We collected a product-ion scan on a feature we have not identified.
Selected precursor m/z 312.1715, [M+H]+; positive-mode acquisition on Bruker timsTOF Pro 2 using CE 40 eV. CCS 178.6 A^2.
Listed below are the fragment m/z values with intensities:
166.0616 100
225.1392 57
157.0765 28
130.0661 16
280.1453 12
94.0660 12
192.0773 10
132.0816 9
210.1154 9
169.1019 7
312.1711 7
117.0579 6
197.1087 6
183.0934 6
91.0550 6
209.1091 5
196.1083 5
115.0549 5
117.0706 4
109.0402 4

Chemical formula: C18H21N3O2. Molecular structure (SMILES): COC(=O)c1cnc(N2CCC(C)(c3ccccc3)CC2)cn1.
